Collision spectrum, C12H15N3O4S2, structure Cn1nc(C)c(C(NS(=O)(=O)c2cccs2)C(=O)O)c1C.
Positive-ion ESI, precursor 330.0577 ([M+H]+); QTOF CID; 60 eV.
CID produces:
70.0664 70
80.0502 144 C5H6N+
82.0534 43
82.0661 170
82.9959 35 C4H3S+
83.0614 57
94.0657 118 C6H8N+
95.0611 60 C5H7N2+
96.0687 43 C5H8N2+
96.0813 92
97.0766 194 C5H9N2+
98.9907 54
107.0611 214 C6H7N2+
111.0923 999 C6H11N2+
121.0766 145 C7H9N2+
123.0923 51 C7H11N2+
124.0876 223 C6H10N3+
138.1033 214 C7H12N3+
139.0873 163 C7H11N2O+
146.9576 35 C4H3O2S2+
